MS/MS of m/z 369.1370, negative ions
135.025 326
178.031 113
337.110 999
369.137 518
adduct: [M-H]-
candidate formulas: C19H19FN4O3 (+0.4 ppm), C14H28ClFN4S2 (+4.0 ppm), C15H28Cl2N2O4 (+4.5 ppm), C15H27FO7S (-5.1 ppm), C9H20ClF5N8 (+6.3 ppm); 86 CHNOPSFCl formulas within 10 ppm
formula: C19H19FN4O3
fragments: 337.110 C18H14FN4O2-; 178.031 C9H5FNO2-; 135.025 C8H4FO-
neutral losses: CH4O (methanol) to 337.110
groups: amide, methoxy, benzene ring, pyrrolidine, furan, pyrimidine, aryl fluoride
smiles: COC1CC(CNC(=O)c2coc3cc(F)ccc23)N(c2ccncn2)C1
instrument: Bruker timsTOF Pro 2
collision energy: 20 eV
ccs: 189.8
